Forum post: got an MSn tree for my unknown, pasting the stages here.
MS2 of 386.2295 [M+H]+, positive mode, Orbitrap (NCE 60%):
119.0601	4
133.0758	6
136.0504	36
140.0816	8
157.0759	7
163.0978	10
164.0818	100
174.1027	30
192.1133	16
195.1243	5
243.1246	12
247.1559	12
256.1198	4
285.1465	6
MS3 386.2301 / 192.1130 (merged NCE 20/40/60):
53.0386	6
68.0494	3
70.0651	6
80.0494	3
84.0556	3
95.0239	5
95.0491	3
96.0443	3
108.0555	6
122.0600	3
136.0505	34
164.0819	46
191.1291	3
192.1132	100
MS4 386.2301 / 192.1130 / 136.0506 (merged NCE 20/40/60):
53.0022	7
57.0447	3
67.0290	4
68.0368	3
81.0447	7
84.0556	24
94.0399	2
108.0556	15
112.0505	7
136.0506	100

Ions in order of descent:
C19H28N7O2+, minus C9H14N4O gives C10H14N3O+, minus C4H8 gives C6H6N3O+
1. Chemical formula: C19H27N7O2
2. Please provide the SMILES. CCOc1ccnc(NC2CCN(c3nc(C(=O)N(C)C)nc(C)c3C)C2)n1
